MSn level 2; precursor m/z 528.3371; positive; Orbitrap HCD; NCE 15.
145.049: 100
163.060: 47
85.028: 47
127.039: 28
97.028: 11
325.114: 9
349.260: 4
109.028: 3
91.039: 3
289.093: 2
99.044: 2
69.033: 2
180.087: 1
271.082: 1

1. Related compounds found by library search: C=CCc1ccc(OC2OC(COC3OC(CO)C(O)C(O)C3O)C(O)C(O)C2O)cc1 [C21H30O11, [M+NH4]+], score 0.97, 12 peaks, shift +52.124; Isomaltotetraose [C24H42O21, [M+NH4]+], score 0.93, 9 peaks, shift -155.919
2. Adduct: [M+NH4]+
3. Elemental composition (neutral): C24H46O11
4. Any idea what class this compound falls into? Lipids and lipid-like molecules > Fatty Acyls > Fatty acyl glycosides
5. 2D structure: CCCCCCCCCCCCOC1OC(CO)C(OC2OC(CO)C(O)C(O)C2O)C(O)C1O
